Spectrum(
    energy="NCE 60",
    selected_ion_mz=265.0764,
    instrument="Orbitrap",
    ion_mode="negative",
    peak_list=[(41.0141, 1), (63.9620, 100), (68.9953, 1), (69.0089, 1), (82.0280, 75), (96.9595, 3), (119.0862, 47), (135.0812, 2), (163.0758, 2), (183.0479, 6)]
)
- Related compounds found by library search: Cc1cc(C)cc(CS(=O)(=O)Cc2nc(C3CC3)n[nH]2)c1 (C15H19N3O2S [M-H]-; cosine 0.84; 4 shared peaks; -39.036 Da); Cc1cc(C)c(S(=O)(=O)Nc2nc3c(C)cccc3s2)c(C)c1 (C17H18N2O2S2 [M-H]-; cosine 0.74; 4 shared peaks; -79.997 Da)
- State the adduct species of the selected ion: [M-H]-
- What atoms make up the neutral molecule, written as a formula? C11H14N4O2S
- Peak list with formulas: 183.0479 C9H11O2S-; 119.0862 C9H11-; 82.0280 C2H2N4-; 63.9620 O2S-
- What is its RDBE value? 7
- Structure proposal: Cc1cc(C)c(S(=O)(=O)Nc2ncn[nH]2)c(C)c1
- Which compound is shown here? 2,4,6-trimethyl-N-(1H-1,2,4-triazol-3-yl)benzene-1-sulfonamide
